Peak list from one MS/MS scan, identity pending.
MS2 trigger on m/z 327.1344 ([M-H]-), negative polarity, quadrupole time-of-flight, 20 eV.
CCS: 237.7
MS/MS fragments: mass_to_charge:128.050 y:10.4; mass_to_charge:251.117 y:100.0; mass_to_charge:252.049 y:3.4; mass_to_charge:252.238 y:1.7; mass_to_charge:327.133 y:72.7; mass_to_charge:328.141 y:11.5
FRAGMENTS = 251.117 C16H15N2O-; 128.050 C9H6N-
FORMULA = C18H20N2O4
GROUPS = carboxylic acid, amide, methoxy, benzene ring, pyridine, piperidine
SMILES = COCC1(C(=O)O)CCCN(C(=O)c2cccc3cccnc23)C1
